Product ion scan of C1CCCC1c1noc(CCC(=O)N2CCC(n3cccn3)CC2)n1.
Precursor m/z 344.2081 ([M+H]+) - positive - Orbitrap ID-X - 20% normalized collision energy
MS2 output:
# > 30 %
165.066 [C8H9N2O2+]; 193.097 [C10H13N2O2+]; 234.124 [C12H16N3O2+]; 344.207 [C18H26N5O2+]
# 5–30 %
84.081 [C5H10N+]; 94.065 [C6H8N+]; 100.039; 125.034 [C5H5N2O2+]; 152.118 [C8H14N3+]
# ≤ 5 %
111.091 [C6H11N2+]; 166.086; 276.171 [C15H22N3O2+]
